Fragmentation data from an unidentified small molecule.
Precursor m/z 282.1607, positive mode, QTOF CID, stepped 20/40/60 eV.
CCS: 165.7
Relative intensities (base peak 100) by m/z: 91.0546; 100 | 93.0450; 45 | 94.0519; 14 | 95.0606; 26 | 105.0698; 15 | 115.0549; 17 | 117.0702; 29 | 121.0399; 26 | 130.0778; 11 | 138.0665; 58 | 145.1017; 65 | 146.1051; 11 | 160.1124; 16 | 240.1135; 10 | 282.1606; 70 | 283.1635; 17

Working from [M+H]+: M = 282.1607 - 1.0073 = 281.1534 Da.
Searched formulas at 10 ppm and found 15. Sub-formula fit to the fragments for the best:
C14H20FN3O2 -1.9 ppm, 94%
C17H19N3O +2.2 ppm, 94%
C14H23N3OS -9.8 ppm, 92%
Parsimony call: C17H19N3O (+2.2 ppm, RDBE 10) beats C14H20FN3O2, which covers the fragments equally but needs more heteroatom kinds.
Formulas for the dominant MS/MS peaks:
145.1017 C11H13+, loss of C6H7N3O
138.0665 C6H8N3O+, loss of C11H12
117.0702 C9H9+, loss of C8H11N3O
93.0450 C5H5N2+, loss of C12H15NO
91.0546 C7H7+, loss of C10H13N3O; benzyl/tropylium
For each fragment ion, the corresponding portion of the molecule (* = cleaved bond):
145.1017 *C(Cc1ccccc1)C1CC1
138.0665 *NC(=O)c1cnc(C)cn1
93.0450 *c1cnc(C)cn1
91.0546 *Cc1ccccc1
Match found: C17H19N3O / O=C(NC(Cc1ccccc1)C1CC1)c1cnc(C)cn1
